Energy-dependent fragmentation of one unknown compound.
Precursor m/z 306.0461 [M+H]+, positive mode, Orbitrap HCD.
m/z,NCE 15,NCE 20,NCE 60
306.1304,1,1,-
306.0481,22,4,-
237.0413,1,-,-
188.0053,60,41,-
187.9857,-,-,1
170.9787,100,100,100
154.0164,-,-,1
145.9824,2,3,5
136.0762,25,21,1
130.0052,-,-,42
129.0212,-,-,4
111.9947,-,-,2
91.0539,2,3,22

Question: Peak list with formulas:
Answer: 136.0762 C8H10NO+; 91.0539 C7H7+
Question: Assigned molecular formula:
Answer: C14H12ClN3OS
Question: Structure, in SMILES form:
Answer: O=C(Cc1ccccc1)NC(=S)Nc1ccc(Cl)cn1
